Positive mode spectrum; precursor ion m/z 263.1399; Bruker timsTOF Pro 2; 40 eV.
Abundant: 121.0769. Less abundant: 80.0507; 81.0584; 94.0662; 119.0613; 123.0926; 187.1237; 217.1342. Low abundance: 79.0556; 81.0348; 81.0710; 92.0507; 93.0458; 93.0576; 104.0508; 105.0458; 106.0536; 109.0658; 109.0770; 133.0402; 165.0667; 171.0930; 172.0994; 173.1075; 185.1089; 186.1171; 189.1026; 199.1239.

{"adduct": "[M+H]+", "formula": "C14H18N2O3", "smiles": "O=C(O)c1cccc(N2CCCC3(CCOC3)C2)n1", "name": "6-{2-oxa-7-azaspiro[4.5]decan-7-yl}pyridine-2-carboxylic acid"}
